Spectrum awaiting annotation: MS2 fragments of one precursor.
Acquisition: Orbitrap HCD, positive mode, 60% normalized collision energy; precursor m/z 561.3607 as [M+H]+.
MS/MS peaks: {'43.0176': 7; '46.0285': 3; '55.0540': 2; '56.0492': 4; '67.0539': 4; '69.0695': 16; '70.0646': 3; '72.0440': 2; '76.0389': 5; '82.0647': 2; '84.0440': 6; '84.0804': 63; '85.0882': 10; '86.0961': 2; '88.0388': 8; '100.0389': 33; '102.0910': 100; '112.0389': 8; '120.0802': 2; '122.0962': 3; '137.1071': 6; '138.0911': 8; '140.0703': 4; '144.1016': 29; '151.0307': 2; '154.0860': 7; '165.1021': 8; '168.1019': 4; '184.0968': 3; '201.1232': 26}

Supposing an [M+H]+ ion, M works out to 561.3607 - 1.0073 = 560.3534 Da.
Within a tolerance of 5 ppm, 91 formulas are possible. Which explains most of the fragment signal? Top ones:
C25H48N6O8 +0.1 ppm, 100%
C31H46F2N4O3 -0.7 ppm, 100%
C26H52N6O3S2 -1.4 ppm, 100%
Parsimony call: C25H48N6O8 (+0.1 ppm, RDBE 5) beats C31H46F2N4O3, which covers the fragments equally but needs more heteroatom kinds.
Explained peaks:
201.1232 C9H17N2O3+, loss of C16H32N4O5
144.1016 C7H14NO2+, loss of C18H35N5O6
102.0910 C5H12NO+, loss of C20H37N5O7
100.0389 C4H6NO2+, loss of C21H43N5O6
84.0804 C5H10N+, loss of C20H39N5O8
Structural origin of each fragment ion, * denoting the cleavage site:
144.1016 *CCCCCN(O)C(C)=O
100.0389 *CCN(O)C(C)=O
84.0804 *CCCCCN
The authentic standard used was deferoxamine, C25H48N6O8, SMILES C(CCCN(O)C(=O)CCC(=O)NCCCCCN(O)C(C)=O)CNC(=O)CCC(=O)N(O)CCCCCN.
NP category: Fatty acids; Fatty amides; N-acyl amines
